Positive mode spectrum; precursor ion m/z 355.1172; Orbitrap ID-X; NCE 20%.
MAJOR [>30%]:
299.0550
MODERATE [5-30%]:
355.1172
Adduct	[M+H]+
Neutral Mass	354.1103
Candidate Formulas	C20H18O6 (-1.2 ppm), C19H13F3N4 (+2.0 ppm), C12H20ClFN4O5 (-2.0 ppm); 50 CHNOPSFCl formulas within 5 ppm
Formula	C20H18O6
Fragments	299.0550 C16H11O6+
Class	Isoflavonoids
Np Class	Shikimates and Phenylpropanoids / Isoflavonoids / Isoflavones
Groups	phenol; benzene ring; prenyl
Smiles	CC(C)=CCc1c(O)ccc(-c2coc3cc(O)cc(O)c3c2=O)c1O
Name	Licoisoflavone A
